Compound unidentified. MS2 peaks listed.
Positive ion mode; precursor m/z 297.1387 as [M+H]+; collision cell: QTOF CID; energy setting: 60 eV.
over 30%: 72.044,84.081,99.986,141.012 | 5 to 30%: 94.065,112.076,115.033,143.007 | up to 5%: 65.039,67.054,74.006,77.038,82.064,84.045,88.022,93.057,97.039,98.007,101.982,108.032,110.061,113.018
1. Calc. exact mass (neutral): 296.1307
2. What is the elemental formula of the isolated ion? C13H21N4O2S+
3. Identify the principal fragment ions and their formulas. 141.012 C5H5N2OS+; 115.033 C4H7N2S+; 112.076 C6H10NO+; 94.065 C6H8N+; 84.081 C5H10N+; 77.038 C6H5+; 72.044 C3H6NO+; 67.054 C5H7+
4. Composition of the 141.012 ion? C5H5N2OS+
5. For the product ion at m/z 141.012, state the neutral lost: C8H16N2O
6. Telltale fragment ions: 84.081 = tetrahydropyridinium (piperidine type)
7. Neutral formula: C13H20N4O2S
8. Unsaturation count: 6
9. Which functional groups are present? amide; urea; piperidine
10. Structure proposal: Cc1cc(NC(=O)C2CCN(C(=O)N(C)C)CC2)sn1
11. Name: N1,N1-dimethyl-N4-(3-methyl-1,2-thiazol-5-yl)piperidine-1,4-dicarboxamide
